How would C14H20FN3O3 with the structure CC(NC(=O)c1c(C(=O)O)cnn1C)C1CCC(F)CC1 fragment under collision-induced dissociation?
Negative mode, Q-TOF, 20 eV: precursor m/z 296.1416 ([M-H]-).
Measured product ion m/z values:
- STRONG, above 30% of base peak: 232.1455 [C13H18N3O-]	252.1519 [C13H19FN3O-]	296.1421 [C14H19FN3O3-]
- MEDIUM, 5-30%: 81.0462 [C4H5N2-]
- WEAK, below 5%: 125.0360 [C5H5N2O2-]
CCS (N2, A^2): 171.8
